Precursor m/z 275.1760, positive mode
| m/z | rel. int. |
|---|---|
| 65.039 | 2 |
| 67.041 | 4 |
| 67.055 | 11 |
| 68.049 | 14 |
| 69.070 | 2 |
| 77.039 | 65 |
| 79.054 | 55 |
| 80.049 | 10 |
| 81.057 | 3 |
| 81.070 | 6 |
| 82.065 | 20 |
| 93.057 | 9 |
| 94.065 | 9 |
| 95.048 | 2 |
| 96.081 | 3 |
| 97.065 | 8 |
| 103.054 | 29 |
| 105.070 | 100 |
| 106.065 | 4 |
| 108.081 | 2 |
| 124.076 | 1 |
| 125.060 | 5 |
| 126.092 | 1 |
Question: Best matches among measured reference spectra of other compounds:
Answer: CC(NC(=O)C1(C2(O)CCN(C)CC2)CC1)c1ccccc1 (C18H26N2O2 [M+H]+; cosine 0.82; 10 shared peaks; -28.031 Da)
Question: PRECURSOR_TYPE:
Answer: [M+H]+
Question: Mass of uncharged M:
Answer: 274.1681
Question: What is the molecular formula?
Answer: C16H22N2O2
Question: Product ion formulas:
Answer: 105.070 C8H9+; 103.054 C8H7+; 82.065 C5H8N+; 80.049 C5H6N+; 79.054 C6H7+; 77.039 C6H5+; 68.049 C4H6N+; 67.055 C5H7+
Question: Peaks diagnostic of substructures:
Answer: 77.039 = phenyl
Question: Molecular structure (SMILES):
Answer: Cc1ccc(CNC(=O)C23CNCC2CCOC3)cc1
Question: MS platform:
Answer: Bruker timsTOF Pro 2
Question: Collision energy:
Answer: 60 eV
Question: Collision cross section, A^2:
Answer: 170.4
